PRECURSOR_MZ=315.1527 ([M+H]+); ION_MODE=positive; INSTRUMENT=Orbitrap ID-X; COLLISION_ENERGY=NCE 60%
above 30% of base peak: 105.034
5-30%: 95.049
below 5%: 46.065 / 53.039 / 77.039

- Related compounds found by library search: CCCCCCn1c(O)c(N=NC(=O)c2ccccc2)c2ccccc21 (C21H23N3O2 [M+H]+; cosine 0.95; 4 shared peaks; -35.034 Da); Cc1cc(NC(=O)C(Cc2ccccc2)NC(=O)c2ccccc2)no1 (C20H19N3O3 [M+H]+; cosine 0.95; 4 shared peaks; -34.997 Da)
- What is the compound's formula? C18H22N2OS
- Assign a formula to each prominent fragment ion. 105.034 C7H5O+, 46.065 C2H8N+
- Groups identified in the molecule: amide, tertiary amine, benzene ring, thiophene
- Annotation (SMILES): C1CCc2c(sc(CN(C)C)c2NC(=O)c2ccccc2)C1
